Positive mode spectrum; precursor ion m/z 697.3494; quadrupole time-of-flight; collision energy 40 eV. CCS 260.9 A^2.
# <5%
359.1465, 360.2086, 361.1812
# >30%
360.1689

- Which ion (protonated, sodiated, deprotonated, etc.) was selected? [2M+Na]+
- Composition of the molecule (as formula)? C20H23N3O2
- What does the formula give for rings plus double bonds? 11
